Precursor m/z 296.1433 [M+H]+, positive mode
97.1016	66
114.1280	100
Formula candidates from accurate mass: C14H21N3O2S (+2.0 ppm), C9H16F3N7O (-2.8 ppm), C12H26NO3PS (-3.7 ppm), C16H22ClNO2 (+7.2 ppm); 22 CHNOPSFCl formulas within 10 ppm. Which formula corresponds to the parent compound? C14H21N3O2S. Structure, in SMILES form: CC(C)CC(C)(CN)NS(=O)(=O)c1ccc(C#N)cc1. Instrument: Bruker timsTOF Pro 2. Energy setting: 20 eV. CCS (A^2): 175.1.
